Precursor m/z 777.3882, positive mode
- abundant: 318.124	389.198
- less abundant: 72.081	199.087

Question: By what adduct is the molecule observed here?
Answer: [2M+H]+
Question: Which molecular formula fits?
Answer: C23H24N4O2
Question: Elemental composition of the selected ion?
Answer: C46H49N8O4+
Question: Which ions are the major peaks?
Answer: 389.198 C23H25N4O2+; 318.124 C19H16N3O2+; 72.081 C4H10N+
Question: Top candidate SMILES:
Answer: Cc1cc(C)n(-c2ccc(C(=O)Nc3ccccc3C(=O)N3CCCC3)cc2)n1
Question: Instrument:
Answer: Bruker timsTOF Pro 2
Question: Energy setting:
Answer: 20/40/60 eV combined
Question: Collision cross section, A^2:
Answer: 276.5
